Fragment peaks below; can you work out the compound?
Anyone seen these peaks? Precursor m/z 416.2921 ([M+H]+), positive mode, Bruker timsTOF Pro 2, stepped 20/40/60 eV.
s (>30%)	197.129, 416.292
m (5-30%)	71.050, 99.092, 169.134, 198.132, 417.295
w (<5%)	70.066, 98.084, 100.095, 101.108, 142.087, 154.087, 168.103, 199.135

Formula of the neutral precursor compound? C24H37N3O3
Canonical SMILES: CC(C)c1cccc(C(C)C)c1NC(=O)CCN1CCN(C(=O)C2CCCO2)CC1
